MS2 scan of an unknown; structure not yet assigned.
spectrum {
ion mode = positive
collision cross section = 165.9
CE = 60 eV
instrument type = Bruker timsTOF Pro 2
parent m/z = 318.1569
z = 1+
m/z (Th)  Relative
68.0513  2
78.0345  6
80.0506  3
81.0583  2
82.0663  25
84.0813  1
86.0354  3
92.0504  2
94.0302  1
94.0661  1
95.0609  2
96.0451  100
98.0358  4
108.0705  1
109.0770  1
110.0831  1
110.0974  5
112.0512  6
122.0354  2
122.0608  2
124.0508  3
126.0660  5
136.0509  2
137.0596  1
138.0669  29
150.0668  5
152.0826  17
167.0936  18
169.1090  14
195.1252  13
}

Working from [M+H]+: M = 318.1569 - 1.0073 = 317.1496 Da.
Of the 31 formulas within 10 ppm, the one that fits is C15H19N5O3 (+2.6 ppm, RDBE 9).
Taking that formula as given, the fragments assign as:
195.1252 C9H15N4O+, loss of C6H5NO2
169.1090 C7H13N4O+, loss of C8H7NO2
167.0936 C7H11N4O+, loss of C8H9NO2
152.0826 C7H10N3O+, loss of C8H10N2O2
138.0669 C6H8N3O+, loss of C9H12N2O2
96.0451 C5H6NO+, loss of C10H14N4O2
82.0663 C5H8N+, loss of C10H12N4O3
Explained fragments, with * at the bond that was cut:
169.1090 *N1CCC(c2nc(=O)[nH][nH]2)CC1
167.0936 *N1CCC(c2nc(=O)[nH][nH]2)CC1
152.0826 *CCC(CC*)c1nc(=O)[nH][nH]1
96.0451 *Oc1cccnc1
Conclusion: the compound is CC(Oc1cccnc1)C(=O)N1CCC(c2nc(=O)[nH][nH]2)CC1, formula C15H19N5O3.
